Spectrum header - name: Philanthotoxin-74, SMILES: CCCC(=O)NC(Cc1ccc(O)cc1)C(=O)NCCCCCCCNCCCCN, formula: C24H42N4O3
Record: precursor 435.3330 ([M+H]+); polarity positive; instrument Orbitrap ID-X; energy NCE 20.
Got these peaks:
72.0804 [23]
131.1540 [30]
364.2594 [34]
418.3071 [26]
435.3341 [100]
